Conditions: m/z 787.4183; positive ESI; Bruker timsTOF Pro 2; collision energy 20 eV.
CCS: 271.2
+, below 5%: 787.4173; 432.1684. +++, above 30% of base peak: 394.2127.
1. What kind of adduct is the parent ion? [2M+H]+
2. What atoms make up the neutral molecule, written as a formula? C23H27N3O3
3. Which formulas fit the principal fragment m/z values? 394.2127 C23H28N3O3+
